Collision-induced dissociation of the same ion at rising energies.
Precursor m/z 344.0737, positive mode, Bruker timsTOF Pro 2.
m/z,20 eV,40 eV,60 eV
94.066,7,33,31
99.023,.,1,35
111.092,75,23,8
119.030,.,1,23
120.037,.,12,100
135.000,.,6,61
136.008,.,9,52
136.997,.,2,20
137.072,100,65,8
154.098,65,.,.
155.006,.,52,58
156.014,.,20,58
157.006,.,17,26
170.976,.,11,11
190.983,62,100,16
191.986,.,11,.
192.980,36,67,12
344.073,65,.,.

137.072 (C7H9N2O+) is most intense at low collision energy but is overtaken by 120.037 (C8H5F+) at high collision energy.
Q: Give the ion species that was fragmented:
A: [M+H]+
Q: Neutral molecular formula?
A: C15H16Cl2FN3O
Q: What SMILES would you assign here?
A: CC(NC(=O)N1CCC(C#N)CC1)c1cc(F)c(Cl)cc1Cl
